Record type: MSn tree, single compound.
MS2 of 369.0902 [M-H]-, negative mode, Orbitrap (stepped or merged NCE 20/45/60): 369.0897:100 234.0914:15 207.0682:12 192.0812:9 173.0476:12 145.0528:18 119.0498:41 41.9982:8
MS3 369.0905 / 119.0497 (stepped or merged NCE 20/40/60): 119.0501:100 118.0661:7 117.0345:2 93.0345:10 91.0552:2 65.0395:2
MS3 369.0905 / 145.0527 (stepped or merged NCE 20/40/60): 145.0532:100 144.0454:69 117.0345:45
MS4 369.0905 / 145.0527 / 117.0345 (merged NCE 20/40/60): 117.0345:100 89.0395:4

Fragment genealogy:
C19H17N2O4S-, minus C10H10NO3S gives C9H7NO-, minus CH2N gives C8H5O-
FORMULA	C19H18N2O4S
NAME	Parecoxib
SMILES	CCC(=O)NS(=O)(=O)c1ccc(-c2c(-c3ccccc3)noc2C)cc1
